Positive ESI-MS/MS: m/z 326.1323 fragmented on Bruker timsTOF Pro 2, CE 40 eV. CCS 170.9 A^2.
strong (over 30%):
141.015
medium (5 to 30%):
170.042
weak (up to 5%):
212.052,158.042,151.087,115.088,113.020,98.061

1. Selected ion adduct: [M+H]+
2. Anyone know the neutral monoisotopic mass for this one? 325.1238
3. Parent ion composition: C15H18F2N3O3+
4. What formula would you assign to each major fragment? 170.042 C8H6F2NO+, 158.042 C7H6F2NO+, 141.015 C7H3F2O+
5. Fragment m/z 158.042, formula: C7H6F2NO+
6. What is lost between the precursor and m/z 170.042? C7H12N2O2
7. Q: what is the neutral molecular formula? C15H17F2N3O3
8. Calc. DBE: 8
9. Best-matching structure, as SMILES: CN1CCC(NC(=O)CCNC(=O)c2ccc(F)cc2F)C1=O
10. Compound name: 3-[(2,4-difluorophenyl)formamido]-N-(1-methyl-2-oxopyrrolidin-3-yl)propanamide
